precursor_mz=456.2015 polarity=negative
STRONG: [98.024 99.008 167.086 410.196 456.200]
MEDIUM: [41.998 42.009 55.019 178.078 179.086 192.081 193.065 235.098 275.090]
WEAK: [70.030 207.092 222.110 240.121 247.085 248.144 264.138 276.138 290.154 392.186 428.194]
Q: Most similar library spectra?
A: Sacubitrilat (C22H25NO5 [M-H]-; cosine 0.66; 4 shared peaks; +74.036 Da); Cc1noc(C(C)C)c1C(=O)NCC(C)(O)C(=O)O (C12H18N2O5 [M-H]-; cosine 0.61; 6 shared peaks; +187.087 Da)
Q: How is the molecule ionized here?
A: [M+HCOO]-
Q: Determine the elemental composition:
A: C24H29NO5
Q: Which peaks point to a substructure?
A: 41.998 = cyanate
Q: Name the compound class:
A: Benzene and substituted derivatives / Biphenyls and derivatives
Q: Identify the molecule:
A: Sacubitril
Q: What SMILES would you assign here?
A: CCOC(=O)C(C)CC(Cc1ccc(-c2ccccc2)cc1)NC(=O)CCC(=O)O
Q: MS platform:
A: Orbitrap ID-X, MSn scans merged into one pseudo-MS2
Q: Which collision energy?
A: merged NCE 20/40/45/60
